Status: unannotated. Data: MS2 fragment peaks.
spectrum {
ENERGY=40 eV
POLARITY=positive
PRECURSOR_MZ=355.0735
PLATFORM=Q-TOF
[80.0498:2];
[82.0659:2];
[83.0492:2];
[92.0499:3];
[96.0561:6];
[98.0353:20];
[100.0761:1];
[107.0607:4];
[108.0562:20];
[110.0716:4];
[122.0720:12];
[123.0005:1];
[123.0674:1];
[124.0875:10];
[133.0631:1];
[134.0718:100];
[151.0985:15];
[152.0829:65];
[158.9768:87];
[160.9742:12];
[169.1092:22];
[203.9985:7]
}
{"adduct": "[M+H]+", "formula": "C15H16Cl2N4O2", "groups": "amide, benzene ring, aryl chloride", "smiles": "O=C(Cc1c(Cl)cccc1Cl)NCC1CCC(c2ncn[nH]2)O1"}
